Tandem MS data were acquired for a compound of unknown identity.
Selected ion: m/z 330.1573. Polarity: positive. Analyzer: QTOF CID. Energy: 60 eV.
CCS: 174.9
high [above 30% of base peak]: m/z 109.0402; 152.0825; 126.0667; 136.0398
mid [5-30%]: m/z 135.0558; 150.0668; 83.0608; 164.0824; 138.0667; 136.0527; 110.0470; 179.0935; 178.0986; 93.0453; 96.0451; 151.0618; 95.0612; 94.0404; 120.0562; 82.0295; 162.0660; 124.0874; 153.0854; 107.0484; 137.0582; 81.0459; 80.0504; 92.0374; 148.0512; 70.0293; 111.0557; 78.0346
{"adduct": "[M+H]+", "neutral_mass": "329.1488", "precursor_ion": "C16H20N5O3+", "fragments": "152.0825 C7H10N3O+; 126.0667 C5H8N3O+; 109.0402 C5H5N2O+", "formula": "C16H19N5O3", "rdbe": "10", "groups": "amide; methoxy; aniline nitrogen; piperazine; pyrimidine", "smiles": "COc1ccnc(N2CCN(C(=O)c3cc(C4CC4)on3)CC2)n1"}
